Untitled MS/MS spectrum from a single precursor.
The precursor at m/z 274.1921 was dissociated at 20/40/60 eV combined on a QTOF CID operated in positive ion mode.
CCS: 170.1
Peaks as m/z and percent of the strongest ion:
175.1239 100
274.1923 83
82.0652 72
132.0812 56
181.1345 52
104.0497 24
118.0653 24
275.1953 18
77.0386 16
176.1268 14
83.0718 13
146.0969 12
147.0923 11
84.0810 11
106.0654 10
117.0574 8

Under [M+H]+, neutral M equals 274.1921 - 1.0073 = 273.1848 Da.
Got 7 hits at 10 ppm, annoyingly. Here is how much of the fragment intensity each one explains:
C13H24FN3O2 -1.6 ppm, 30%
C16H23N3O +2.6 ppm, 90%
C9H20FN9 +8.2 ppm, 52%
m/z 181.1345 cannot arise from C9H20FN9, but from C16H23N3O it is readily C10H17N2O+.
Since C16H23N3O explains more fragment intensity than any rival, it was chosen (+2.6 ppm, RDBE 7).
Sub-formulas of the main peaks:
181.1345 C10H17N2O+, loss of C6H7N
175.1239 C11H15N2+, loss of C5H9NO
132.0812 C9H10N+, loss of C7H14N2O
118.0653 C8H8N+, loss of C8H16N2O
104.0497 C7H6N+, loss of C9H18N2O
82.0652 C5H8N+, loss of C11H16N2O
77.0386 C6H5+, loss of C10H19N3O; phenyl
Substructures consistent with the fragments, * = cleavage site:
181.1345 *C1CCN(CC(=O)NCC2CC2)C1
175.1239 *CN1CCC(Nc2ccccc2)C1
104.0497 *C(*)Nc1ccccc1
82.0652 *CN1CCC(*)C1
Record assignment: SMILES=O=C(CN1CCC(Nc2ccccc2)C1)NCC1CC1; formula=C16H23N3O
